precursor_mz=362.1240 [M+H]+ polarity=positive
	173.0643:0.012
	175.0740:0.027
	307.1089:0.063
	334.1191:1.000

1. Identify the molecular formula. C19H15N5O3
2. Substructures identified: amide; benzene ring
3. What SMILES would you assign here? Cc1ccc2c(=O)cc(C(=O)Nc3ccc(-n4ncnn4)cc3)oc2c1C
4. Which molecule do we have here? 7,8-dimethyl-4-oxo-N-[4-(2H-1,2,3,4-tetrazol-2-yl)phenyl]-4H-chromene-2-carboxamide
5. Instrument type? Bruker timsTOF Pro 2
6. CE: 20 eV
7. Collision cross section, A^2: 194.9
